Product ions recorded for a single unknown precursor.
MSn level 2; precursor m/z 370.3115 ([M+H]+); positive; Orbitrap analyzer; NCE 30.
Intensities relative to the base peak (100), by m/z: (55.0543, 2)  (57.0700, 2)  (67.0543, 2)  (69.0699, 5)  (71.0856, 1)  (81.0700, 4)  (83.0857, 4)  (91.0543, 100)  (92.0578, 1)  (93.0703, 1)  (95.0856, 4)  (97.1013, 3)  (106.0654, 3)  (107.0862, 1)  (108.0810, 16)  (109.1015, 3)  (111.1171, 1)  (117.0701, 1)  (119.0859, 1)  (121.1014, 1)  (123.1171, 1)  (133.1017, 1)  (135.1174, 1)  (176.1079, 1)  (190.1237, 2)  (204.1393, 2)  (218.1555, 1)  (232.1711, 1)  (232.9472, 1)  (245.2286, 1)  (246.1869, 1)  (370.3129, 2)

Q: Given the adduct [M+H]+, what is the neutral mass? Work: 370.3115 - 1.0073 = 369.3042 Da.
Formula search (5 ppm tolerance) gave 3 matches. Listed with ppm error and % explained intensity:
C22H40FNO2 -0.2 ppm, 32%
C25H39NO +2.9 ppm, 94%
C15H37F2N7O +3.9 ppm, 2%
The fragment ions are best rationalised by C25H39NO (delta +2.9 ppm, RDBE 7).
Assign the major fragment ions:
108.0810 C7H10N+, loss of C18H30O
95.0856 C7H11+, loss of C18H29NO
91.0543 C7H7+, loss of C18H33NO; benzyl/tropylium
83.0857 C6H11+, loss of C19H29NO
69.0699 C5H9+, loss of C20H31NO
Natural-product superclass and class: Fatty acids > Fatty amides
The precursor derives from N-Benzyl Linoleamide (C25H39NO), SMILES CCCCCC=CCC=CCCCCCCCC(=O)NCc1ccccc1.
